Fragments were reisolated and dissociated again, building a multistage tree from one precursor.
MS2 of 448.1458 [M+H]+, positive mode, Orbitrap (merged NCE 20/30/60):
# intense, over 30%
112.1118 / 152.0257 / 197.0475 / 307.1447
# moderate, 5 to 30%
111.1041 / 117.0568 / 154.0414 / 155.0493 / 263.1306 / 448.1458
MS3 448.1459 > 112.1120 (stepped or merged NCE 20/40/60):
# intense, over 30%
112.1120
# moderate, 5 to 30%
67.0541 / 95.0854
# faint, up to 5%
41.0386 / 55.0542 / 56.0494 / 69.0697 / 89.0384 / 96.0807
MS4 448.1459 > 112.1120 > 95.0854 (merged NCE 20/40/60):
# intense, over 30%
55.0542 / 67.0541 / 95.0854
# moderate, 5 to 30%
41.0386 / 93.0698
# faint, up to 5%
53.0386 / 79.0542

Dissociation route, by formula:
C22H27ClN3O3S+ -(C15H13ClN2O3S)-> C7H14N+ -(H3N)-> C7H11+
Question: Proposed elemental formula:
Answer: C22H26ClN3O3S
Question: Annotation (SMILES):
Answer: C1CCCCCC1=NNC(=O)CN(c1ccc(Cl)cc1C)S(=O)(=O)c1ccccc1
